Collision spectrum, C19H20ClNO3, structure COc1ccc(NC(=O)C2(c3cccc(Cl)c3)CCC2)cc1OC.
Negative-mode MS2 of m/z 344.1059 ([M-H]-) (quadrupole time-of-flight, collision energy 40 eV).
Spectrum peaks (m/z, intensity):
dominant [30-100%]: 149.012, 164.036 [C8H6NO3-]
intermediate [5-30%]: 165.048 [C10H10Cl-], 286.031 [C15H9ClNO3-]
minor [0-5%]: 121.018
